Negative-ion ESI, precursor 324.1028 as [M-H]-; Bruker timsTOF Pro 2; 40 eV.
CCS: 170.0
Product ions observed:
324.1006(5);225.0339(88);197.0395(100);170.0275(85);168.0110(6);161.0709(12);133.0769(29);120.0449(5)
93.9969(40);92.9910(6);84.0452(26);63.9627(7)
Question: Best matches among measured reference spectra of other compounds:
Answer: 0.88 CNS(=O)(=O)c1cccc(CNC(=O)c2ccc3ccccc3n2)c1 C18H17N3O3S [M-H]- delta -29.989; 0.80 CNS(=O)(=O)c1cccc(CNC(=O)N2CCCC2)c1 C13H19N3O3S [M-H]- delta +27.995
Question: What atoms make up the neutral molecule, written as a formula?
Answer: C14H19N3O4S
Question: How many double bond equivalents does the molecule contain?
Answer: 7
Question: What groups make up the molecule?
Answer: amide; lactam; sulfonamide; benzene ring
Question: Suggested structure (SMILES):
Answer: C1CCC(=O)N1CC(=O)NCc1cccc(S(=O)(=O)NC)c1
Question: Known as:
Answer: N-{[3-(methylsulfamoyl)phenyl]methyl}-2-(2-oxopyrrolidin-1-yl)acetamide
